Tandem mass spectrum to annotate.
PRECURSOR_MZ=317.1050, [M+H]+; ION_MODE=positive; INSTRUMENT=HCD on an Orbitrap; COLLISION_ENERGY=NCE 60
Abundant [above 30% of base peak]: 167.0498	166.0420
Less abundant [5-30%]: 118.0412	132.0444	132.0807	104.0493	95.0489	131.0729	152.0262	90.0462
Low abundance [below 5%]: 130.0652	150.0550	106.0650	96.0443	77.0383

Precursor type [M+H]+; M(neutral) = 317.1050 - 1.0073 = 316.0977 Da.
formula_candidates=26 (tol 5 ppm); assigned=C17H17ClN2O2; error=-0.4 ppm; rdbe=10
Given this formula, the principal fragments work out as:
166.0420 C9H9ClN+, loss of C8H9NO2
132.0807 C9H10N+, loss of C8H8ClNO2
132.0444 C8H6NO+, loss of C9H12ClNO
131.0729 C9H9N+, loss of C8H9ClNO2
104.0493 C7H6N+, loss of C10H12ClNO2
Bond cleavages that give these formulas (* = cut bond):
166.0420 *N1CCCc2cc(Cl)ccc21
132.0807 *c1ccc2c(c1)CCCN2*
132.0444 *Cc1ccc(C(=O)N*)cc1
131.0729 *c1ccc2c(c1)CCCN2*
Identified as O=C(NO)c1ccc(CN2CCCc3cc(Cl)ccc32)cc1 (molecular formula C17H17ClN2O2).
